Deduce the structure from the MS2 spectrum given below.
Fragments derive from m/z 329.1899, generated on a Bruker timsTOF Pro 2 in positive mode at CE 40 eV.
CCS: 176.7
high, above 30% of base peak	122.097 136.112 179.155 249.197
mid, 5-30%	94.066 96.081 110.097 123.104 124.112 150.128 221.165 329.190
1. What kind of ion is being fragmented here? [M+H]+
2. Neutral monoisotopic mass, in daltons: 328.1821
3. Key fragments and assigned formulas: 249.197 C15H25N2O+; 179.155 C11H19N2+; 122.097 C8H12N+
4. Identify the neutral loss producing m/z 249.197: CH4O2S
5. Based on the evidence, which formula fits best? C16H28N2O3S
6. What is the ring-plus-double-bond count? 4
7. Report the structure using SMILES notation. CC(C)(C(=O)N1CCC2C(CCCN2C2CC2)C1)S(C)(=O)=O
